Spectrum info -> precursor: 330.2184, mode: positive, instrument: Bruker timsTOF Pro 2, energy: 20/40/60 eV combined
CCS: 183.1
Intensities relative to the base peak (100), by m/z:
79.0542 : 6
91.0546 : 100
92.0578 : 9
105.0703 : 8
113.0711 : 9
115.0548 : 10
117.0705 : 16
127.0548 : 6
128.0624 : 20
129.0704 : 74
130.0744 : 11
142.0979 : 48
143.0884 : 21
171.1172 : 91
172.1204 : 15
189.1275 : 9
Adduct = [M+H]+
Formula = C19H27N3O2
Smiles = CC(C)c1noc(CNC(c2ccccc2)C2(CO)CCCC2)n1
